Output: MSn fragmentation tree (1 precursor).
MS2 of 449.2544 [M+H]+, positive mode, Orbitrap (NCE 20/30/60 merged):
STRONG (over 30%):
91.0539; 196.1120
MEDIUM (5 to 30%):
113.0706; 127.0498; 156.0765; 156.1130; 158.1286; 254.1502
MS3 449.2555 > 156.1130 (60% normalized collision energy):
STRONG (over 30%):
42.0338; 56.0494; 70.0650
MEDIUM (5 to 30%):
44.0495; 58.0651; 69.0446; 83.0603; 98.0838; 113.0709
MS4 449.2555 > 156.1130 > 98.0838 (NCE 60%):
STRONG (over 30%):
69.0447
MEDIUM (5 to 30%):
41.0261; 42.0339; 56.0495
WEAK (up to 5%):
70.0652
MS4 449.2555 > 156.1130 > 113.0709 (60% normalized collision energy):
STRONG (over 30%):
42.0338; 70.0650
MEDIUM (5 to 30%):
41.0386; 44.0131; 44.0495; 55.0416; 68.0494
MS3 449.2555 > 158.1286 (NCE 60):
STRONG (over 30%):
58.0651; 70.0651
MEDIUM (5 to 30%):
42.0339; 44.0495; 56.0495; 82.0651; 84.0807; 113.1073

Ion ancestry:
C26H33N4O3+ -(C19H19NO2)-> C7H14N3O+ -(C2H4NO)-> C5H10N2+
C26H33N4O3+ -(C19H19NO2)-> C7H14N3O+ -(C2H5N)-> C5H9N2O+
C26H33N4O3+ -(C19H17NO2)-> C7H16N3O+
{"formula": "C26H32N4O3", "smiles": "NC(=O)CN1CCCN(C(=O)C2CCC(=O)N(Cc3ccccc3)C2c2ccccc2)CC1"}
